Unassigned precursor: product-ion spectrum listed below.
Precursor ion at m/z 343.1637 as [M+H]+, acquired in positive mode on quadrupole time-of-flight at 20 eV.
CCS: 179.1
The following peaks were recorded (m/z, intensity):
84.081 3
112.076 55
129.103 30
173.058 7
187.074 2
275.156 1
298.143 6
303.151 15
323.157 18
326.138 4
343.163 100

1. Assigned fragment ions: 326.138 C17H19F3NO2+; 323.157 C17H21F2N2O2+; 303.151 C17H20FN2O2+; 298.143 C16H19F3NO+; 173.058 C9H8F3+; 129.103 C6H13N2O+; 112.076 C6H10NO+; 84.081 C5H10N+
2. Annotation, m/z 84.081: C5H10N+
3. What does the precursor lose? H3N (ammonia) to 326.138; FH (hydrogen fluoride) to 323.157; CH3NO (formamide (or NH3 + CO)) to 298.143
4. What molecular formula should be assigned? C17H21F3N2O2
5. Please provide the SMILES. CC(CC(=O)N1CCC(C(N)=O)CC1)c1ccc(C(F)(F)F)cc1
